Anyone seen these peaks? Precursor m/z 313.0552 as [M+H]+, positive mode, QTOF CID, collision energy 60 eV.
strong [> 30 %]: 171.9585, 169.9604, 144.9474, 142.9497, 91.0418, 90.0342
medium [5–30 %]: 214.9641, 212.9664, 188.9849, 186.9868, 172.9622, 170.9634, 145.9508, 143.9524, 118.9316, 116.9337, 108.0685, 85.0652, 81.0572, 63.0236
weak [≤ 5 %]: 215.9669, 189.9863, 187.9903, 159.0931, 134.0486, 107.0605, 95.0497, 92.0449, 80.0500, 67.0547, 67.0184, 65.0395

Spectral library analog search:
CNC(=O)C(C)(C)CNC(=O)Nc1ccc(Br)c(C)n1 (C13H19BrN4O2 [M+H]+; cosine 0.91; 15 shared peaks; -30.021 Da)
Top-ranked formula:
C13H17BrN2O2
What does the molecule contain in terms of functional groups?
amide, methoxy, pyridine, aryl bromide
Give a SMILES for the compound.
COC1(CC(=O)Nc2ccc(Br)c(C)n2)CCC1
